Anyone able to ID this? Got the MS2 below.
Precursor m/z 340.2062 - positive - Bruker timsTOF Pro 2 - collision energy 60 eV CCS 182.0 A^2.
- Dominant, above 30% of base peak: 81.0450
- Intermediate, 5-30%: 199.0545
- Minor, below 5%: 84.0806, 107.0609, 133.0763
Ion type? [M+H]+. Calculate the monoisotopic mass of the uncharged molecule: 339.1980. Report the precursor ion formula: C17H30N3O2S+. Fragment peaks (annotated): 81.0450 C4H5N2+. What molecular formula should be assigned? C17H29N3O2S. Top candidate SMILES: CC(C)(C)CC1CCCN1Cc1cnn(C2CCS(=O)(=O)C2)c1.
